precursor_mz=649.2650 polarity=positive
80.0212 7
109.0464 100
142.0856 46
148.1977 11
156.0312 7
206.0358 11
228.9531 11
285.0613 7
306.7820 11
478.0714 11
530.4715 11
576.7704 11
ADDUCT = [2M+H]+
FORMULA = C16H18F2N2O3
FRAGMENTS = 142.0856 C7H12NO2+
SMILES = O=C(Cc1cc(F)ccc1F)N1CCC(CN2CCOC2=O)C1
INSTRUMENT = Bruker timsTOF Pro 2
COLLISION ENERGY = 60 eV
CCS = 225.2
